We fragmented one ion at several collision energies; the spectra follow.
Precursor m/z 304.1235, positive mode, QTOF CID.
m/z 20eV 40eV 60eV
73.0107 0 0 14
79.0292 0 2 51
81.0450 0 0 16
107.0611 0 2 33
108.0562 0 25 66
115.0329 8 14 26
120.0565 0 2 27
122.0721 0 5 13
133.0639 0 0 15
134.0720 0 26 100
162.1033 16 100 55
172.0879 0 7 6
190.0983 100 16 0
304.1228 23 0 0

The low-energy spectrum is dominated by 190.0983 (C10H12N3O+), the high-energy spectrum by 134.0720 (C7H8N3+).
{"adduct": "[M+H]+", "fragments": "190.0983 C10H12N3O+; 162.1033 C9H12N3+; 134.0720 C7H8N3+; 122.0721 C6H8N3+; 120.0565 C6H6N3+; 115.0329 C4H7N2S+; 108.0562 C5H6N3+; 107.0611 C6H7N2+", "formula": "C14H17N5OS", "smiles": "Cc1cnc(NC(=O)C2CCCN(c3cnccn3)C2)s1", "name": "N-(5-methyl-1,3-thiazol-2-yl)-1-(pyrazin-2-yl)piperidine-3-carboxamide"}
